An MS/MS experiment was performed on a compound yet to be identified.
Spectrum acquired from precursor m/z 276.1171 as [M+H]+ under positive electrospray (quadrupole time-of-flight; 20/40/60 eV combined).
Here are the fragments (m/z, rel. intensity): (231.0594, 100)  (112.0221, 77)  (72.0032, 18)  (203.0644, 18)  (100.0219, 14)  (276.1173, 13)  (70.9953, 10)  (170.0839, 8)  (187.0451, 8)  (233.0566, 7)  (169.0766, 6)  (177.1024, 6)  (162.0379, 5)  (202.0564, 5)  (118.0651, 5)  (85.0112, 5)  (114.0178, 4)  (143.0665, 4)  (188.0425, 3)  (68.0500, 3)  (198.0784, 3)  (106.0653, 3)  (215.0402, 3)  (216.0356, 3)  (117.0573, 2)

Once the [M+H]+ adduct is accounted for, M = 276.1171 - 1.0073 = 275.1098 Da.
Filtering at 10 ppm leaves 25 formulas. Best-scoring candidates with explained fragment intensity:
C14H17N3OS +2.1 ppm, 94%
C12H22NO2PS -3.9 ppm, 81%
C7H14FN9S +7.8 ppm, 95%
On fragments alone C14H17N3OS and C7H14FN9S are a draw. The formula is C14H17N3OS (+2.1 ppm, RDBE 8).
Explaining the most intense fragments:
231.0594 C12H11N2OS+, loss of dimethylamine or ethylamine (C2H7N)
203.0644 C11H11N2S+, loss of C3H7NO
187.0451 C11H9NS+, loss of C3H9N2O
112.0221 C5H6NS+, loss of C9H12N2O
100.0219 C4H6NS+, loss of C10H12N2O
Best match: CCNC(=O)c1cccc(NCc2nc(C)cs2)c1 [C14H17N3OS]
